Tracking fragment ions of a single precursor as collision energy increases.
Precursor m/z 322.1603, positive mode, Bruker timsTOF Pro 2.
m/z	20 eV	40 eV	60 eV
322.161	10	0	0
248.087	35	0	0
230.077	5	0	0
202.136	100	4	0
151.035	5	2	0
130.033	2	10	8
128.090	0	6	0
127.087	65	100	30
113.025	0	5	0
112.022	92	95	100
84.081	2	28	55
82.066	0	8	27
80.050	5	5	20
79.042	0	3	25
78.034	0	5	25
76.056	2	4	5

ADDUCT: [M+H]+
FRAGMENTS: 248.087 C9H15FN3O2S+, 202.136 C9H17FN3O+, 127.087 C6H11N2O+, 84.081 C5H10N+, 82.066 C5H8N+
FORMULA: C13H24FN3O3S
SMILES: N1(S(=O)(=O)C(C)(C)C)CCC(NC(=O)N2CC(F)C2)CC1
NAME: 3-fluoro-N-[1-(2-methylpropane-2-sulfonyl)piperidin-4-yl]azetidine-1-carboxamide
